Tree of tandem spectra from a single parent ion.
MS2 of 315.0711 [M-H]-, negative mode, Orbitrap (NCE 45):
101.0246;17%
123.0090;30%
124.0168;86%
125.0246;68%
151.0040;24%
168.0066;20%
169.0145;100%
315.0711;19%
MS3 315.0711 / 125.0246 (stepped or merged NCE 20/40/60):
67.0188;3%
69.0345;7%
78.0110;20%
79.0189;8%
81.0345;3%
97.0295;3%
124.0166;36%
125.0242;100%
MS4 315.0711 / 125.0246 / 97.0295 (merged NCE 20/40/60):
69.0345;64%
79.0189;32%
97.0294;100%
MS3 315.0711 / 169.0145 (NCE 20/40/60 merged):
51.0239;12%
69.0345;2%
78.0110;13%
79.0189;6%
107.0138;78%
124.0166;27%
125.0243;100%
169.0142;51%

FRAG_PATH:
C13H15O9-, minus C7H10O6 gives C6H5O3-, minus CO gives C5H5O2-
C13H15O9-, minus C6H10O4 gives C7H5O5-
State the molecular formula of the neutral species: C13H16O9. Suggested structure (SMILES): O=C(OC1COC(CO)C(O)C1O)c1cc(O)c(O)c(O)c1. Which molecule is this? Ginnalin C. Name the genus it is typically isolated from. Acer.
